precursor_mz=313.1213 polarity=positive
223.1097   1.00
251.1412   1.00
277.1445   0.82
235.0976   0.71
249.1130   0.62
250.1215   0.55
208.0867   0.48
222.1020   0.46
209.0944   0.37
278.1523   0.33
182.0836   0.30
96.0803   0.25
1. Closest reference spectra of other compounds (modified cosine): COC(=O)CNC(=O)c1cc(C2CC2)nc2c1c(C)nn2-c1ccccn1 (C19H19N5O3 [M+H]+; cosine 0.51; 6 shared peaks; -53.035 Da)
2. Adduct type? [M+H]+
3. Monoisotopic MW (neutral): 312.1142
4. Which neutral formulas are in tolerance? C17H17ClN4 (-0.5 ppm), C13H18FN4O2P (-3.6 ppm), C15H21O5P (+4.4 ppm); 25 CHNOPSFCl formulas within 5 ppm
5. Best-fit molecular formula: C17H17ClN4
6. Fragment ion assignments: 278.1523 C17H18N4+; 277.1445 C17H17N4+; 250.1215 C15H14N4+; 249.1130 C15H13N4+; 235.0976 C14H11N4+; 209.0944 C13H11N3+; 208.0867 C13H10N3+
7. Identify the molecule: 3-(2-Chlorophenyl)-5-methyl-7-(pyrrolidin-1-yl)pyrazolo)1,5-a(pyrimidine
8. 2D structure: Cc1cc(N2CCCC2)n2ncc(-c3ccccc3Cl)c2n1
9. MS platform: Orbitrap ID-X
10. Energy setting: 60% (normalized)
